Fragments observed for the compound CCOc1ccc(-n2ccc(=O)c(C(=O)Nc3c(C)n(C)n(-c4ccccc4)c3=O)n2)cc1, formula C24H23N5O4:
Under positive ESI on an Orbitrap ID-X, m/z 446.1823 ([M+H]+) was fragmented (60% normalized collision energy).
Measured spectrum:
+++ [over 30%]:
261.087, 233.092, 215.081 [C12H11N2O2+], 187.050 [C10H7N2O2+], 161.083, 160.039, 133.052, 132.044
++ [5 to 30%]:
205.061, 189.078, 188.071, 178.050, 161.047, 160.075, 159.055 [C9H7N2O+], 131.060
+ [up to 5%]:
239.092, 169.051, 104.049, 56.049
